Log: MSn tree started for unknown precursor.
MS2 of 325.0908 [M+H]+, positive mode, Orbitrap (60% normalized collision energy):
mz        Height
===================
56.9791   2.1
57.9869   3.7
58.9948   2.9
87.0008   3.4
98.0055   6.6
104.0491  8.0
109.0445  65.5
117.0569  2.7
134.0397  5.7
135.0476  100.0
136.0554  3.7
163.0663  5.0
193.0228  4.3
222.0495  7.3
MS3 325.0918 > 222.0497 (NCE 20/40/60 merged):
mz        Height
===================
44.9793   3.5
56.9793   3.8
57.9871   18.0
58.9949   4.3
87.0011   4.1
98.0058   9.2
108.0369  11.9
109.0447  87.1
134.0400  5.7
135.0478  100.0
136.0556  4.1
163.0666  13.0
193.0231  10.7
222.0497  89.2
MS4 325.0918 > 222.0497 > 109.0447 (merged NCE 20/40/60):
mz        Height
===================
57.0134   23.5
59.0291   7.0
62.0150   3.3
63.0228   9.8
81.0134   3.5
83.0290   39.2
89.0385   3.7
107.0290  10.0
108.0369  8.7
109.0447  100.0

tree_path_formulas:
C17H14FN4S+ -(C7H5N)-> C10H9FN3S+ -(C3H3N3S)-> C7H6F+
{"formula": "C17H13FN4S", "smiles": "Fc1ccc(Cc2nc3n(n2)N=C(c2ccccc2)CS3)cc1"}
